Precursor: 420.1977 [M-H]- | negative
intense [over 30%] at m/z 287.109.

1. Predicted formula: C21H31N3O4S
2. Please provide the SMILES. CCCS(=O)(=O)N1CCC(NC(=O)C2CC(=O)N(c3ccccc3CC)C2)CC1
3. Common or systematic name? 1-(2-ethylphenyl)-5-oxo-N-[1-(propane-1-sulfonyl)piperidin-4-yl]pyrrolidine-3-carboxamide
4. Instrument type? Bruker timsTOF Pro 2
5. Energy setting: 20 eV
6. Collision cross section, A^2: 202.6
